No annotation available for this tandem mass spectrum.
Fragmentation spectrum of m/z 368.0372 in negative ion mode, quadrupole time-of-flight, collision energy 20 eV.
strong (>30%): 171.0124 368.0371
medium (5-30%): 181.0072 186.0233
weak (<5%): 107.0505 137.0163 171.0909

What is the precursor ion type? [M-H]-. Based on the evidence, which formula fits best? C16H16ClNO5S. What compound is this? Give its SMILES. C(c1ccc(Cl)cc1)C(NS(=O)(=O)c1ccc(OC)cc1)C(=O)O.
